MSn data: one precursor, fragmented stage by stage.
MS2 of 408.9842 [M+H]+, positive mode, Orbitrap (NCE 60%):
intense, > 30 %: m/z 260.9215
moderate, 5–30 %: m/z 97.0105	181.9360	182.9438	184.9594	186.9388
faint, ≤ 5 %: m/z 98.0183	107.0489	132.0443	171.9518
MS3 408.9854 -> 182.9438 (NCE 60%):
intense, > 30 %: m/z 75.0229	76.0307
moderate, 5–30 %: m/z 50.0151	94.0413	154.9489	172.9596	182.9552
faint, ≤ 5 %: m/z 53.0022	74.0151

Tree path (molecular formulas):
C16H14BrN2O4S+ -(C9H10N2O3S)-> C7H4BrO+
Q: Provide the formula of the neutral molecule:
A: C16H13BrN2O4S
Q: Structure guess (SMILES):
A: c1cc2c(cc1NC(=O)c1cc(S(C)(=O)=O)ccc1Br)C(=O)NC2
